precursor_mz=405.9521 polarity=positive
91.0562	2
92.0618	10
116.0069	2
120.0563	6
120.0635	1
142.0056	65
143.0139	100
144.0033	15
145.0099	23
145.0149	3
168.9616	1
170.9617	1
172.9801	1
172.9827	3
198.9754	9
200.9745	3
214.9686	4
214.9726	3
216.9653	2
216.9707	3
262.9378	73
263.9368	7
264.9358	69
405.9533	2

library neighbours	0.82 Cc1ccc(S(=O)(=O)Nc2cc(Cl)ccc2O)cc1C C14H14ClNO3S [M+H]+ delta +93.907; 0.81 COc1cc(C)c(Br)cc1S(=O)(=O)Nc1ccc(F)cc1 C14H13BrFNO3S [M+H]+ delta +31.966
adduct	[M+H]+
formula	C14H13BrClNO4S
fragments	262.9378 C8H8BrO3S+, 142.0056 C6H5ClNO+, 92.0618 C7H8+
rdbe	8
name	5-bromo-N-(5-chloro-2-hydroxyphenyl)-2-methoxy-4-methylbenzene-1-sulfonamide
smiles	COc1cc(C)c(Br)cc1S(=O)(=O)Nc1cc(Cl)ccc1O
instrument	Bruker timsTOF Pro 2
collision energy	20 eV
ccs	182.6
